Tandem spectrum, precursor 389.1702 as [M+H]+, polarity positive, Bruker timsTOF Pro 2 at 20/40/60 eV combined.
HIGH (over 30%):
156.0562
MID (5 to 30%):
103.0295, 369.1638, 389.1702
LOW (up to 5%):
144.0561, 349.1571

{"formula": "C19H19F3N6", "smiles": "CN(Cc1cnc2ccc(C#N)cn12)CC1CCc2nc(C(F)(F)F)cn2C1"}
